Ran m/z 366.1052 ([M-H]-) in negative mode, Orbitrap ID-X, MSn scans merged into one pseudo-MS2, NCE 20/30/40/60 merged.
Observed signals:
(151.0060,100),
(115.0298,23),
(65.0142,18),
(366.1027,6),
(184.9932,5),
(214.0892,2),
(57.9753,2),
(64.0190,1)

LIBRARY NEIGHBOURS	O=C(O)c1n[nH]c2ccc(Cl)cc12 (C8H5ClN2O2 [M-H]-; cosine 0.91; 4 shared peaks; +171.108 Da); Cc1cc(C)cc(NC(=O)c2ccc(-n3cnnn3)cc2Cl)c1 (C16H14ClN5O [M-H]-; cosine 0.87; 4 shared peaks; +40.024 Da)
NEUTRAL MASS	367.1121
FORMULA	C17H22ClN3O2S
FRAGMENTS	115.0298 C7H3N2-
SMILES	CCCCCCNC(=O)CC1SC(Nc2ccc(Cl)cc2)=NC1=O
